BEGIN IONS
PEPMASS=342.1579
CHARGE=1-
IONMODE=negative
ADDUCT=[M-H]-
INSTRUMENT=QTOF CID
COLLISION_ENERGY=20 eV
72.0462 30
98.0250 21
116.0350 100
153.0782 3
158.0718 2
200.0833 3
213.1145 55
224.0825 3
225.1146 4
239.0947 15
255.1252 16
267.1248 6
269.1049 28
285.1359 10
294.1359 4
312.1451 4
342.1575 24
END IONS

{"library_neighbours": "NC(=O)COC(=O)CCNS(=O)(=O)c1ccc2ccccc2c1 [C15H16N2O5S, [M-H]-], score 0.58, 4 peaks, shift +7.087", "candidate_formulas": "C14H30FNO3S2 (+0.2 ppm), C11H27Cl2N7O (-0.7 ppm), C17H21N5O3 (+2.1 ppm), C14H25ClF3N3O (+3.9 ppm), C12H21F4N5O2 (+5.9 ppm); 41 CHNOPSFCl formulas within 10 ppm", "formula": "C17H21N5O3", "smiles": "CNC(=O)CC(=O)N1CCOCC1c1ncnn1Cc1ccccc1"}
